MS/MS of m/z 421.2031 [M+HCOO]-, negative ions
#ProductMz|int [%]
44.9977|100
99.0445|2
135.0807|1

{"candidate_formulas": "C22H29FO4 (-0.2 ppm), C13H31F2N4O4P (-0.5 ppm), C15H29FN6O2S (-2.1 ppm), C13H23F3N10 (-2.7 ppm); 26 CHNOPSFCl formulas within 5 ppm", "formula": "C22H29FO4", "precursor_ion": "C23H30FO6-", "smiles": "FC12C(O)CC3(C)C(CCC3(O)C(C)=O)C1CC(C)C1=CC(=O)C=CC12C", "name": "fluorometholone", "instrument": "Orbitrap ID-X", "collision_energy": "NCE 60%"}
